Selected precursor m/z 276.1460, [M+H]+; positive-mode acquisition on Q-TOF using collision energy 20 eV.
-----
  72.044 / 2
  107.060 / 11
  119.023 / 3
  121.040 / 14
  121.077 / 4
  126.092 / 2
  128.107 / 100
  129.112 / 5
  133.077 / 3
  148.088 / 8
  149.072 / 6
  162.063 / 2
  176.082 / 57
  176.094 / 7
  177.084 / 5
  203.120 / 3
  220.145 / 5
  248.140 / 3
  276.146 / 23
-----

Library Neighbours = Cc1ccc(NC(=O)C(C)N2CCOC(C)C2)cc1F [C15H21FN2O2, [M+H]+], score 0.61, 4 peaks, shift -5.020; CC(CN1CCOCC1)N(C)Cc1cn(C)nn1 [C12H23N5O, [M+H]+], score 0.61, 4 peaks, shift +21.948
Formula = C13H17N5O2
Smiles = CCC1(C)CN(C(=O)c2ccc3nnnn3c2)CCO1
